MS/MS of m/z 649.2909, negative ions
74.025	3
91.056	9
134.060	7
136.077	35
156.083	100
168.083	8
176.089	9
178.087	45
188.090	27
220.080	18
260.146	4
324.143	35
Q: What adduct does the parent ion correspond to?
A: [2M-H]-
Q: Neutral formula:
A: C17H21F2NO3
Q: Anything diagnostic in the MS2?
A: 74.025 = glycinate
Q: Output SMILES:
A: O=C(O)CN(CCc1ccccc1)C(=O)C1CCC(F)(F)CC1
Q: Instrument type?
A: Bruker timsTOF Pro 2
Q: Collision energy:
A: 60 eV
Q: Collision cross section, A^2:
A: 253.0
